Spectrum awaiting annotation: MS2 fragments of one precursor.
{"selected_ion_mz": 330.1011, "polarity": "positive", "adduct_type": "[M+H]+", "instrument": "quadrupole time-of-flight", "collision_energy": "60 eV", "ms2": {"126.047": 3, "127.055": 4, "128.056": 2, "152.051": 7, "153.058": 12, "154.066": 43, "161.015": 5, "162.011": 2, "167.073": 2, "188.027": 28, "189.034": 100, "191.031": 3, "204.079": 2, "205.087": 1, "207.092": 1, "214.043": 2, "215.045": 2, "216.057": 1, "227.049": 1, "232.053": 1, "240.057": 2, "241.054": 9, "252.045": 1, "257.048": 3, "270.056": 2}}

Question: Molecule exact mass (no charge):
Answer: 329.0931
Question: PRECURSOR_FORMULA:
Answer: C17H17ClN3O2+
Question: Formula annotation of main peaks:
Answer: 241.054 C14H10ClN2+, 188.027 C11H7ClN+, 154.066 C11H8N+, 153.058 C11H7N+, 152.051 C11H6N+
Question: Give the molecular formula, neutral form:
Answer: C17H16ClN3O2
Question: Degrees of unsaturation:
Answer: 11
Question: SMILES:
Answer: NC(=O)C1(NC(=O)c2cncc(-c3ccc(Cl)cc3)c2)CCC1
Question: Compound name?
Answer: N-(1-carbamoylcyclobutyl)-5-(4-chlorophenyl)pyridine-3-carboxamide
